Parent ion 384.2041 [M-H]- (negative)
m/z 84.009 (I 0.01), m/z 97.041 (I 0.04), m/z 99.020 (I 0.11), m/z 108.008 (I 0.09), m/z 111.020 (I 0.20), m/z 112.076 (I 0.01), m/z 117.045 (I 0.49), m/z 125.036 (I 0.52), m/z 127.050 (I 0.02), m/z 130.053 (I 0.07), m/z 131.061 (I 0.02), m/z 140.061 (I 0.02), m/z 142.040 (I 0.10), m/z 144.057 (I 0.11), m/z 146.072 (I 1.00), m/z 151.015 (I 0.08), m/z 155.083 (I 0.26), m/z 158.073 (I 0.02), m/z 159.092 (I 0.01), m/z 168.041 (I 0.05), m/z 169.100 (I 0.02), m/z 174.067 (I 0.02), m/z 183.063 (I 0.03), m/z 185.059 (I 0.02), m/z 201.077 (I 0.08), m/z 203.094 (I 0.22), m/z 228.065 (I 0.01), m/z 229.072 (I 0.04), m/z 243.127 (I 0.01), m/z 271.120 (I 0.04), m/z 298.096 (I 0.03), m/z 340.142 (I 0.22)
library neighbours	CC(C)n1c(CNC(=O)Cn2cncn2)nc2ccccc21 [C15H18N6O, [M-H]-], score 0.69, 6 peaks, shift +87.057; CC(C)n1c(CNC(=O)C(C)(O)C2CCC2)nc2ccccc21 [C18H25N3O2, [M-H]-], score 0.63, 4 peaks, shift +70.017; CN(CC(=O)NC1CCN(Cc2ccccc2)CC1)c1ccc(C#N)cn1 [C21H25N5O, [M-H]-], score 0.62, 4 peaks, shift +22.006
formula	C20H27N5O3
smiles	CCC1(CC)NC(=O)N(CC(=O)NCc2nc3ccccc3n2C(C)C)C1=O
instrument	Bruker timsTOF Pro 2
collision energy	60 eV
ccs	194.3
